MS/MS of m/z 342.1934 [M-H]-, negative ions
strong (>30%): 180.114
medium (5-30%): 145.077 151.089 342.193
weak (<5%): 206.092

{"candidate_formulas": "C14H30FNO7 (+0.1 ppm), C18H25N5O2 (-0.4 ppm), C13H26ClN9 (+2.1 ppm), C15H31F2NO3S (+4.1 ppm), C11H30FN7S2 (+5.4 ppm); 27 CHNOPSFCl formulas within 10 ppm", "formula": "C18H25N5O2", "fragments": "180.114 C9H14N3O-; 151.089 C8H11N2O-; 145.077 C9H9N2-", "smiles": "CCc1n[nH]c(=O)c(CNC(=O)NCc2cc(C)nc(C)c2)c1CC", "instrument": "Bruker timsTOF Pro 2", "collision_energy": "stepped 20/40/60 eV", "ccs": "198.4"}
